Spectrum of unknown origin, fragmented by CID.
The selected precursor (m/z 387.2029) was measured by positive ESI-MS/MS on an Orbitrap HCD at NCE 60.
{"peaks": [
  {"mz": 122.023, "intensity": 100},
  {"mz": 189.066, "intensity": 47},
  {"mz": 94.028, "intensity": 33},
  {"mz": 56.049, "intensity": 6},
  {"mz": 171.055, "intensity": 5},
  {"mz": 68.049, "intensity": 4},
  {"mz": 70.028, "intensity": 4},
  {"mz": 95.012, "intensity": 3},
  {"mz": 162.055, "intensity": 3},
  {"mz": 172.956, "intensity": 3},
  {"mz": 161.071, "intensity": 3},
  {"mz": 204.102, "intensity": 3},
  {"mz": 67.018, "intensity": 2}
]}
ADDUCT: [M+H]+
FORMULA: C20H26N4O4
GROUPS: amide; alcohol; pyridine; pyrrolidine
SMILES: CCc1nnc(C2CC(O)CN2C(=O)c2ccnc(OC3CCCCC3)c2)o1
NAME: (3R,5R)-1-[2-(cyclohexyloxy)pyridine-4-carbonyl]-5-(5-ethyl-1,3,4-oxadiazol-2-yl)pyrrolidin-3-ol
